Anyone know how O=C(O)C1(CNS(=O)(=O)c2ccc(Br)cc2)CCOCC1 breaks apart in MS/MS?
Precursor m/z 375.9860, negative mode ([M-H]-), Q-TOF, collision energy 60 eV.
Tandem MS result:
strong (>30%): 78.9185 [Br-] 233.9222 [C6H5BrNO2S-]
medium (5-30%): 169.9627 233.9132
weak (<5%): 170.9428
